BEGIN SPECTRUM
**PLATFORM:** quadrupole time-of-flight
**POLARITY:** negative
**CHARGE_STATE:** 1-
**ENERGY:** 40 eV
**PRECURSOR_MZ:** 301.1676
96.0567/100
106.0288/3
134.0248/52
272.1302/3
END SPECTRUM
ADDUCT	[M-H]-
FORMULA	C16H22N4O2
FRAGMENTS	134.0248 C7H4NO2-, 106.0288 C6H4NO-, 96.0567 C4H6N3-
SMILES	CCOc1ccc(NC(=O)CC(C)n2nc(C)nc2C)cc1
